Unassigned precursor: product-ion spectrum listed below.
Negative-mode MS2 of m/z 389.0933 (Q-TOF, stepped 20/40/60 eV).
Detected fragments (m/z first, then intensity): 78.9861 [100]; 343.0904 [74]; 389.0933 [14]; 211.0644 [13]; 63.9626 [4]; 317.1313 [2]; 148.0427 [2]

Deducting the [M+HCOO]- adduct from the precursor gives 389.0933 - 44.9982 = 344.0951 Da.
formula_candidates=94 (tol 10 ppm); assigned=C15H21ClN2O3S; error=-3.0 ppm; rdbe=6
Explaining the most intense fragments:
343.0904 C15H20ClN2O3S-, loss of formic acid from the adduct (CH2O2)
211.0644 C10H12ClN2O-, loss of C6H10O4S
78.9861 CH3O2S-, loss of C15H19ClN2O3
63.9626 O2S-, loss of C16H22ClN2O3
Each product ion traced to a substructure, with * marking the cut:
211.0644 *N(*)C(=O)NCCCc1ccc(Cl)cc1
78.9861 *S(C)(=O)=O
Identified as CS(=O)(=O)C1CCN(C(=O)NCCCc2ccc(Cl)cc2)C1 (molecular formula C15H21ClN2O3S).
